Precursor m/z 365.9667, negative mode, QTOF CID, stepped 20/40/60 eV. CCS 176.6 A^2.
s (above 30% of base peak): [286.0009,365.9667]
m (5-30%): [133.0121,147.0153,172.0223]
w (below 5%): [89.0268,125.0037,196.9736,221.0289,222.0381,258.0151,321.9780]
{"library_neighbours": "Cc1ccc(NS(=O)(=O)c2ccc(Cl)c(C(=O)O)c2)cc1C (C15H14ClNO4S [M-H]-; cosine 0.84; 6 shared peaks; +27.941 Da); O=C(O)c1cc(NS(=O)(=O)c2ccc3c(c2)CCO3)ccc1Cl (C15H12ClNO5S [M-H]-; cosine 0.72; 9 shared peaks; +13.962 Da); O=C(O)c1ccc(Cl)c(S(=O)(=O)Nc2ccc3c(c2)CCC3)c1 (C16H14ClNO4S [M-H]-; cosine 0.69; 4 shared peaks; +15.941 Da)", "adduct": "[M-H]-", "neutral_mass": "366.9740", "candidate_formulas": "C15H10ClNO4S2 (0.0 ppm), C13H7ClN3O6P (-5.8 ppm), C12H5ClF3NO7 (+9.0 ppm); 124 CHNOPSFCl formulas within 10 ppm", "formula": "C15H10ClNO4S2", "rdbe": "11", "name": "4-(1-benzothiophene-3-sulfonamido)-2-chlorobenzoic acid", "smiles": "O=C(O)c1ccc(NS(=O)(=O)c2csc3ccccc23)cc1Cl"}
